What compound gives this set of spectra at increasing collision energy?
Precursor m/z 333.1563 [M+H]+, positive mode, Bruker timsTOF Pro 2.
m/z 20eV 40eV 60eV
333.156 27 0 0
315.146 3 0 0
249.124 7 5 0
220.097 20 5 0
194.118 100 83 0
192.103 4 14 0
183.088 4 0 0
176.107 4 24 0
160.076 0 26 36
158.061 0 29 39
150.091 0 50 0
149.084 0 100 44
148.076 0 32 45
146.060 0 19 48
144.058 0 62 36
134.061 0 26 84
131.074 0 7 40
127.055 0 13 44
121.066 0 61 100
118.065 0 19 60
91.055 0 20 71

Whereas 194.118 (C11H16NO2+) is the most intense fragment under gentle conditions, 121.066 (C8H9O+) prevails under harsh ones.
- Which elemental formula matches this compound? C16H20N4O4
- Give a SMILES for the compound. COc1cccc(C2CN(C(=O)NCc3nonc3C)CCO2)c1
